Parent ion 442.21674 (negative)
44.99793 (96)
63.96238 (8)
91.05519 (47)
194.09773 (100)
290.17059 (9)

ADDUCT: [M+HCOO]-
FORMULA: C23H31N3OS
FRAGMENTS: 290.17059 C16H24N3S-; 194.09773 C14H12N-; 91.05519 C7H7-
SMILES: CN(C)C1CCCCC1NC(=S)NC(c1ccccc1)C(O)c1ccccc1
INSTRUMENT: Orbitrap ID-X
COLLISION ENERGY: NCE 60
